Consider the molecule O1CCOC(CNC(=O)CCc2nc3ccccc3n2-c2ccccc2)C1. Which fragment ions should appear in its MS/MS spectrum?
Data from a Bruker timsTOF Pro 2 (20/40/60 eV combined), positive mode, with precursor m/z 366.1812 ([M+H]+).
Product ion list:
+++ (>30%): [207.093; 249.104; 366.182]
++ (5-30%): [206.085; 221.108]
CCS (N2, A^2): 196.1
